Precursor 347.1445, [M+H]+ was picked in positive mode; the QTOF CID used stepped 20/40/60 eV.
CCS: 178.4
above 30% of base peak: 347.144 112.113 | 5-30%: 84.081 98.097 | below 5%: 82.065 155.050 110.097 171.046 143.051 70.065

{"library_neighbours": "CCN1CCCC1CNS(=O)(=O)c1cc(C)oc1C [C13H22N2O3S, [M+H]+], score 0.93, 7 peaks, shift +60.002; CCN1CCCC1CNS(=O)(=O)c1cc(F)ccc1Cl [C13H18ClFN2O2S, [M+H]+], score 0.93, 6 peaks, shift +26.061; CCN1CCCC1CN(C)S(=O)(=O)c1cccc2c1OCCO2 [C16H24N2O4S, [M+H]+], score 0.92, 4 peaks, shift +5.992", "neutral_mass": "346.1363", "formula": "C15H23FN2O4S", "smiles": "O(C)c1cc(S(=O)(=O)NCC2CCCN2CC)c(F)cc1OC"}
